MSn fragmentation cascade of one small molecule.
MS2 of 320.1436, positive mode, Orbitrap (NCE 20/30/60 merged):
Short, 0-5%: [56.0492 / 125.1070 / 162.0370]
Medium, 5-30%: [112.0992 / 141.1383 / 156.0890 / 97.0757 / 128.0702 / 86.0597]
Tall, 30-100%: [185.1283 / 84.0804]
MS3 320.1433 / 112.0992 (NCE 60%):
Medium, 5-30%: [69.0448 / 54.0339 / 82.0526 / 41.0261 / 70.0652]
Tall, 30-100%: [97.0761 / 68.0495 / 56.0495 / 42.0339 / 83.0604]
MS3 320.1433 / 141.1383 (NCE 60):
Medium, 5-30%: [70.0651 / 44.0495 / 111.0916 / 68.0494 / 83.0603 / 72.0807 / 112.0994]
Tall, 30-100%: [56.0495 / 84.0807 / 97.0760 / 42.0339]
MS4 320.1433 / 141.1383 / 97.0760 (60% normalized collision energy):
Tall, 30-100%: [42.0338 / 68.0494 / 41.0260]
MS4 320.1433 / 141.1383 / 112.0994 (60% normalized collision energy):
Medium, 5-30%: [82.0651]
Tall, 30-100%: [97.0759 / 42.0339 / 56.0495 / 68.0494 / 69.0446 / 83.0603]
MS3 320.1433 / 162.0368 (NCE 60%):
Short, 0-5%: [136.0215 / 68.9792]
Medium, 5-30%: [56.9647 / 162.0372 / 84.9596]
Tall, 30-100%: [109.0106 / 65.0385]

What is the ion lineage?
C16H22N3O2S+, minus C10H10NO2S gives C6H12N2+
C16H22N3O2S+, minus C8H5NO2S gives C8H17N2+, minus C3H8 gives C5H9N2+
C16H22N3O2S+, minus C8H5NO2S gives C8H17N2+, minus C2H5 gives C6H12N2+
C16H22N3O2S+, minus C7H14N2O2 gives C9H8NS+
What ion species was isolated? [M+H]+. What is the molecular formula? C16H21N3O2S. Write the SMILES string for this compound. CC(c1nc2ccccc2s1)N1CCN(CCC(=O)O)CC1.
